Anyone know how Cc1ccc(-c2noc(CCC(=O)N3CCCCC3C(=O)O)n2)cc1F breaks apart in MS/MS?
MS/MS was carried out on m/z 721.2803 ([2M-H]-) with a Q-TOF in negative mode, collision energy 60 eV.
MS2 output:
128.072 100
316.147 14
126.093 8
231.058 4
